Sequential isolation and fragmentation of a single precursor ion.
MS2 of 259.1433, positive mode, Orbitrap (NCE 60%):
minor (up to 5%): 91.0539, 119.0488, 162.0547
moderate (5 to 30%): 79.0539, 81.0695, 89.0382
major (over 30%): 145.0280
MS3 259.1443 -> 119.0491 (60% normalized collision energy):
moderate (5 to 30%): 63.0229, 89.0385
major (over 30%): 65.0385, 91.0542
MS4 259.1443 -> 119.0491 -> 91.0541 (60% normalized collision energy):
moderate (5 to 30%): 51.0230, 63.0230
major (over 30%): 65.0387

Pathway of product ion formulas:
C15H19N2O2+ -(C7H12N2O)-> C8H7O+ -(CO)-> C7H7+
The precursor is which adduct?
[M+H]+
Elemental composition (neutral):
C15H18N2O2
Structure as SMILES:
NCC1CCCC1NC(=O)c1cc2ccccc2o1
